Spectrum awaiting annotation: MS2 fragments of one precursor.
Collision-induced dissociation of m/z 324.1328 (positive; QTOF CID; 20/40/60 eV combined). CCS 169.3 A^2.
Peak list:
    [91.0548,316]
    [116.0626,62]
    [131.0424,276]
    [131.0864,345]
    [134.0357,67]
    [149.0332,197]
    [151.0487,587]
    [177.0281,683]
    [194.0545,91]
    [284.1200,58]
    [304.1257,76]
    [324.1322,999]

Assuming [M+H]+, subtracting the adduct gives 324.1328 - 1.0073 = 323.1255 Da for the neutral.
Of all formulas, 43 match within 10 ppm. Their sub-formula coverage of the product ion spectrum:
C11H14FN9O2 +0.2 ppm, 95%
C16H16F3N3O +3.0 ppm, 98%
C14H13N9O +3.8 ppm, 95%
Annotation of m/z 304.1257 as C16H16F2N3O+ requires C16H16F3N3O; C14H13N9O cannot supply it.
Fragment-based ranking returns C16H16F3N3O; error = +3.0 ppm, RDBE = 9.
Major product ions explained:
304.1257 C16H16F2N3O+, loss of hydrogen fluoride (FH)
194.0545 C6H7F3N3O+, loss of C10H10
177.0281 C6H4F3N2O+, loss of C10H13N
151.0487 C5H6F3N2+, loss of C11H11NO
149.0332 C5H4F3N2+, loss of C11H13NO
Compound: 1-methyl-N-[(1-phenylcyclopropyl)methyl]-4-(trifluoromethyl)-1H-pyrazole-5-carboxamide. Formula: C16H16F3N3O. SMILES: Cn1ncc(C(F)(F)F)c1C(=O)NCC1(c2ccccc2)CC1.
